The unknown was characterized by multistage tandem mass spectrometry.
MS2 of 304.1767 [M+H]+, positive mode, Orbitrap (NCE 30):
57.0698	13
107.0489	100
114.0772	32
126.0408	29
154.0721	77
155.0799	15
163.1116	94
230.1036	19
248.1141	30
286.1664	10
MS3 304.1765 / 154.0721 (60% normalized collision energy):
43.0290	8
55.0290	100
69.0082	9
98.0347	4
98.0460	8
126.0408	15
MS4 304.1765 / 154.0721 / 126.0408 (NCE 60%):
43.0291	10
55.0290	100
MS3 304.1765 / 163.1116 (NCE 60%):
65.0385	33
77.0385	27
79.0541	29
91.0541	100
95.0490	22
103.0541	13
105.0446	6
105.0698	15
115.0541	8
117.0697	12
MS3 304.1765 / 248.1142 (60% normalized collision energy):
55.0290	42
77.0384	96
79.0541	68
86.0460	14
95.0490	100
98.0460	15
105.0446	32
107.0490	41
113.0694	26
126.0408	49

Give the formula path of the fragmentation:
C15H22N5O2+, minus C10H14O gives C5H8N5O+, minus C2H4 gives C3H4N5O+
C15H22N5O2+, minus C4H7N5O gives C11H15O+
C15H22N5O2+, minus C4H8 gives C11H14N5O2+
{"formula": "C15H21N5O2", "smiles": "CCC(C)c1ccc(OCC(=O)Nc2nnn(CC)n2)cc1"}
